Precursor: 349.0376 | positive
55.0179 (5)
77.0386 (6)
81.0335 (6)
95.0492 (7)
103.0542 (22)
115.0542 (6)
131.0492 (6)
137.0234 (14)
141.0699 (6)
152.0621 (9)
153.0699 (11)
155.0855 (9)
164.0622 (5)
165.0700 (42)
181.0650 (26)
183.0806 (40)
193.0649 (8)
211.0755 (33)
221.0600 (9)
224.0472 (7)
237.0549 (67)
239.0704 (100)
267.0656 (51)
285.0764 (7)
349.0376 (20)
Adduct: [M+H]+
Formula: C16H12O7S
Fragments: 267.0656 C16H11O4+; 239.0704 C15H11O3+; 237.0549 C15H9O3+; 224.0472 C14H8O3+; 221.0600 C15H9O2+; 211.0755 C14H11O2+; 193.0649 C14H9O+; 103.0542 C8H7+
Smiles: COc1ccc(-c2coc3cc(O)ccc3c2=O)cc1S(=O)(=O)O
Instrument: Orbitrap ID-X, MSn scans merged into one pseudo-MS2
Collision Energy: merged NCE 20/30/40/60
